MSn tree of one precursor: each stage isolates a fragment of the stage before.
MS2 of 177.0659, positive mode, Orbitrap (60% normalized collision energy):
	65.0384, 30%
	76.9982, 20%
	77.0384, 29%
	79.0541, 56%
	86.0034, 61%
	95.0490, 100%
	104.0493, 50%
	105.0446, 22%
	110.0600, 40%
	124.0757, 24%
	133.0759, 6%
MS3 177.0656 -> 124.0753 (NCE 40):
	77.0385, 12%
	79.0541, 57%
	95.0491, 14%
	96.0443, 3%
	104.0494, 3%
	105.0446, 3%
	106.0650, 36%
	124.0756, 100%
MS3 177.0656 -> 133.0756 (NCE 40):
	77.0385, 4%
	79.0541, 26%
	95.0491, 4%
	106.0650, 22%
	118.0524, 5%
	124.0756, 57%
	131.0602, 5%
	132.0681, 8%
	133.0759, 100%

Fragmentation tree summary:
C9H9N2O2+ -(CO2)-> C8H9N2+
- Ionization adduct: [M+H]+
- Chemical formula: C9H8N2O2
- Suggested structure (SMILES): c1cc(C)cc2c(C(=O)O)cnn12
